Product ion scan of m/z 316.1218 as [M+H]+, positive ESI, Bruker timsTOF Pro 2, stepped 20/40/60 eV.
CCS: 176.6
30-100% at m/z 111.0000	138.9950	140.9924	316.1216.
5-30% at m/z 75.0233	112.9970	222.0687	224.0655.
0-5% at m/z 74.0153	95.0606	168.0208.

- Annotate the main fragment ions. 222.0687 C12H13ClNO+; 138.9950 C7H4ClO+; 111.0000 C6H4Cl+; 95.0606 C5H7N2+; 75.0233 C6H3+
- Provide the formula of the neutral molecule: C17H18ClN3O
- What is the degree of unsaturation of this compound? 10
- Give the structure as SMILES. C1CN(C(=O)c2cccc(Cl)c2)CCC1Nc1cccnc1
